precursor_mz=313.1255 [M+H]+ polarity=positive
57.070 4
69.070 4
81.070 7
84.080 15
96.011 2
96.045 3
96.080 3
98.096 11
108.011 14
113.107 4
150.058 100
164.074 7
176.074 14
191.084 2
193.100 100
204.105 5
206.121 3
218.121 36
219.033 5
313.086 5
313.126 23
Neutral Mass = 312.1177
Formula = C11H24N2O4S2
Precursor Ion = C11H25N2O4S2+
Fragments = 218.121 C10H20NO2S+, 193.100 C7H17N2O2S+, 176.074 C7H14NO2S+, 164.074 C6H14NO2S+, 150.058 C5H12NO2S+, 108.011 C2H6NO2S+, 98.096 C6H12N+, 84.080 C5H10N+
Diagnostic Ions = 84.080 = tetrahydropyridinium (piperidine type)
Smiles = CCCCS(=O)(=O)N1CCCCC1CNS(C)(=O)=O
Instrument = Orbitrap ID-X
Collision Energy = NCE 20%
